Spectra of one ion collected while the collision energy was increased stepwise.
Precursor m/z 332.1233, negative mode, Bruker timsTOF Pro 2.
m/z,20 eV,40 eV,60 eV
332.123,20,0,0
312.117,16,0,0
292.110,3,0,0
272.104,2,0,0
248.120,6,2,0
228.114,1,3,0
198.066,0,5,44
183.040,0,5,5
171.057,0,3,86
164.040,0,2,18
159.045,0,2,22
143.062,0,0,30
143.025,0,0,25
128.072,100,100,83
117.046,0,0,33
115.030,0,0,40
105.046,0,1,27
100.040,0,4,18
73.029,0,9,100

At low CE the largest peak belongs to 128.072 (C6H10NO2-); by high CE, 73.029 (C3H5O2-) is largest.
Adduct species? [M-H]-
What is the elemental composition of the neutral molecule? C14H18F3N3O3
Q: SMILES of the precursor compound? OC(=O)C(C)N(C(=O)CC(c1nccn1C)C(F)(F)F)C1CC1
